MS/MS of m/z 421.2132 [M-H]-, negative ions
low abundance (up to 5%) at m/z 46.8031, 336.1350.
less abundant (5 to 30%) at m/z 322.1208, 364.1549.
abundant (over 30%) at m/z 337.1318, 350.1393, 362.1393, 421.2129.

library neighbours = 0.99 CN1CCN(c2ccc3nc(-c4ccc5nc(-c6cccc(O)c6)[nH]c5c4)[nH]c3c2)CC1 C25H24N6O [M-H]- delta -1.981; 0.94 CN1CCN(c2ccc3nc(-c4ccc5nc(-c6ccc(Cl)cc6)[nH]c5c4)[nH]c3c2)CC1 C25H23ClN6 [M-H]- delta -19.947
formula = C26H26N6
fragments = 364.1549 C23H18N5-; 362.1393 C23H16N5-; 350.1393 C22H16N5-; 337.1318 C21H15N5-; 322.1208 C21H14N4-
smiles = Cc1ccc(-c2nc3ccc(-c4nc5ccc(N6CCN(C)CC6)cc5[nH]4)cc3[nH]2)cc1
instrument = Orbitrap ID-X
collision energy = stepped or merged NCE 20/60
